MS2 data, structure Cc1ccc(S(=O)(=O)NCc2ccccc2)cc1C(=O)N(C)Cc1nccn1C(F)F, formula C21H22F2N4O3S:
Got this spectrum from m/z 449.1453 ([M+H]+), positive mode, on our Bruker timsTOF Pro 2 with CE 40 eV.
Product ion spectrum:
<pre>
- m/z 91.0543, i 377, ion C7H7+
- m/z 119.0494, i 488, ion C8H7O+
- m/z 131.0419, i 202, ion C5H5F2N2+
- m/z 134.0362, i 80
- m/z 135.0444, i 298
- m/z 183.0114, i 660
- m/z 288.0692, i 1000, ion C15H14NO3S+
- m/z 290.0671, i 82
</pre>
